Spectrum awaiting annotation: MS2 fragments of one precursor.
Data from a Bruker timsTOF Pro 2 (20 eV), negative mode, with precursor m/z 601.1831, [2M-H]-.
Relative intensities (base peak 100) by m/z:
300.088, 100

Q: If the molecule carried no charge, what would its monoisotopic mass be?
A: 301.0950
Q: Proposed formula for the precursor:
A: C32H29N2O10-
Q: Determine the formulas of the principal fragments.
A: 300.088 C16H14NO5-
Q: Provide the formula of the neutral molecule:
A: C16H15NO5
Q: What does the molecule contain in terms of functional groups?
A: carboxylic acid, amide, benzene ring, furan
Q: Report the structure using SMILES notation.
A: Cc1oc(CNC(=O)c2ccc3c(c2)CCO3)cc1C(=O)O
Q: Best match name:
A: 5-{[(2,3-dihydro-1-benzofuran-5-yl)formamido]methyl}-2-methylfuran-3-carboxylic acid
